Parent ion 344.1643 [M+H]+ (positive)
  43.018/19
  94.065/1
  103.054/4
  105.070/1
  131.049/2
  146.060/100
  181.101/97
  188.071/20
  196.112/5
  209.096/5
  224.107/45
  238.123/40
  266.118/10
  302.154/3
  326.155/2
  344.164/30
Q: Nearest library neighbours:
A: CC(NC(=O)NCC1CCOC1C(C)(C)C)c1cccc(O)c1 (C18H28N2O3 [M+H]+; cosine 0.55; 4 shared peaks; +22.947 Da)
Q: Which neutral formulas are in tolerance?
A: C13H19F2N7O2 (+0.6 ppm), C23H21NO2 (-0.6 ppm), C13H27FNO6P (+3.0 ppm), C17H27Cl2N3 (-3.4 ppm), C16H18FN7O (+3.9 ppm); 26 CHNOPSFCl formulas within 5 ppm
Q: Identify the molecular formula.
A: C23H21NO2
Q: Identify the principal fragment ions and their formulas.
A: 224.107 C15H14NO+; 181.101 C14H13+; 146.060 C9H8NO+
Q: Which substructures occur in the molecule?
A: amide, ketone, benzene ring
Q: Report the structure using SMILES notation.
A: CC(=O)c1cccc(NC(=O)C(C)(c2ccccc2)c2ccccc2)c1
Q: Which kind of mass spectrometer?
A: Orbitrap ID-X
Q: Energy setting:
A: 30% (normalized)
